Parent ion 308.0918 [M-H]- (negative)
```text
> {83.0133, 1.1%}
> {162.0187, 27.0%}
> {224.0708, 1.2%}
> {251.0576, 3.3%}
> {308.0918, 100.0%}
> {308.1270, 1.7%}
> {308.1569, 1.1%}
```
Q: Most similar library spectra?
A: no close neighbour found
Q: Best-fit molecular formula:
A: C18H15NO4
Q: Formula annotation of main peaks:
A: 251.0576 C15H9NO3-; 162.0187 C8H4NO3-
Q: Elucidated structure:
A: CC(=O)CC(c1ccccc1)c1c(O)c2ncccc2oc1=O
Q: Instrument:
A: Orbitrap ID-X
Q: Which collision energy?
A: NCE 20
